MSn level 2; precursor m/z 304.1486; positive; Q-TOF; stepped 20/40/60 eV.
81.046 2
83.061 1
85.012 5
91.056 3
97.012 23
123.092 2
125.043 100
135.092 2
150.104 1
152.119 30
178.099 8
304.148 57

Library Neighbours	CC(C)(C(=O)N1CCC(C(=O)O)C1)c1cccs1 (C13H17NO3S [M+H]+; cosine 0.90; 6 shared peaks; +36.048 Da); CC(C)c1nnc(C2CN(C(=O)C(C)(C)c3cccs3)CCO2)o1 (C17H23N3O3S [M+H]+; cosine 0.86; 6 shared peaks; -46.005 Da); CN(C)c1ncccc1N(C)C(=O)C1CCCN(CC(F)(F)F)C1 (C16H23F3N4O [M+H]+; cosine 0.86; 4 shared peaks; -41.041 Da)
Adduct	[M+H]+
Formula	C16H21N3OS
Smiles	CC(C)(C(=O)N1CCCC(c2ccn[nH]2)C1)c1cccs1
